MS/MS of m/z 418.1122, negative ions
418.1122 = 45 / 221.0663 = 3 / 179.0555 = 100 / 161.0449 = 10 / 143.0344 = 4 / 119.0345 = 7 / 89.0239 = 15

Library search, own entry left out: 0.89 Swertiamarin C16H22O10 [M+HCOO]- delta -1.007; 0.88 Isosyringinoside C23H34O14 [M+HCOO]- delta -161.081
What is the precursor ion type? [M+Cl]-
Suggest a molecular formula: C14H25NO11
Which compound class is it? Organic oxygen compounds / Organooxygen compounds
Putative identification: N-acetyllactosamine
Structure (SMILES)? OC1C(OC2C(CO)OC(O)C(NC(C)=O)C2O)OC(CO)C(O)C1O
MS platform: Orbitrap ID-X
CE: 20% (normalized)
